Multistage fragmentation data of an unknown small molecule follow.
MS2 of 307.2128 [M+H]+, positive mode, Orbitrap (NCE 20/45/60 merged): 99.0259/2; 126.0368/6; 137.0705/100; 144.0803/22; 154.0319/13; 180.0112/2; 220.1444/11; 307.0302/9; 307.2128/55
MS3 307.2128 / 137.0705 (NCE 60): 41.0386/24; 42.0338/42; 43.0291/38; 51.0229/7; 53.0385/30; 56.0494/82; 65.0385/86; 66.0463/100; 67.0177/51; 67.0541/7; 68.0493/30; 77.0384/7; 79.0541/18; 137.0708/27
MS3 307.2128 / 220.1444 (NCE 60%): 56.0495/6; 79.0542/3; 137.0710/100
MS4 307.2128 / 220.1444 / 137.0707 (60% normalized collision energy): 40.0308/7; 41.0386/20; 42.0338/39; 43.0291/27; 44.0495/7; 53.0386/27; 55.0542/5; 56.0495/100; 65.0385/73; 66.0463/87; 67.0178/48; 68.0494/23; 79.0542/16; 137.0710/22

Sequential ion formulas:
C16H27N4O2+, minus C9H18N2O gives C7H9N2O+
C16H27N4O2+, minus C4H9NO gives C12H18N3O+, minus C5H9N gives C7H9N2O+
Formula:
C16H26N4O2
Inferred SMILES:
Cc1nn(C)c(C)c1C(=O)NCC1(N2CCOCC2)CCC1
